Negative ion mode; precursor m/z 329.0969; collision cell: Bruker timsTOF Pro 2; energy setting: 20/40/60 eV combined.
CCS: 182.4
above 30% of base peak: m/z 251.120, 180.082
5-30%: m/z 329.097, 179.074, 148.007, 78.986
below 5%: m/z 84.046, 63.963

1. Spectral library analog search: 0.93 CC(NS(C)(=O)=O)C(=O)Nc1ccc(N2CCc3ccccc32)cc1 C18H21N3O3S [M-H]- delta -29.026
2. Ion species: [M-H]-
3. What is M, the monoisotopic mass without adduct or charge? 330.1038
4. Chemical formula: C17H18N2O3S
5. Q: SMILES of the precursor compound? CN(CC(=O)Nc1ccc2c(c1)Cc1ccccc1-2)S(C)(=O)=O
